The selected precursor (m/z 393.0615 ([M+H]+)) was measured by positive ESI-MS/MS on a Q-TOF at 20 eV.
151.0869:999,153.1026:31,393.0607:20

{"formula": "C18H18BrFN2O2", "fragments": "151.0869 C8H11N2O+", "groups": "amide, benzene ring, pyridine, aryl fluoride, aryl bromide", "smiles": "CC(CC(=O)N1CCCc2cc[nH]c(=O)c21)c1ccc(F)c(Br)c1"}
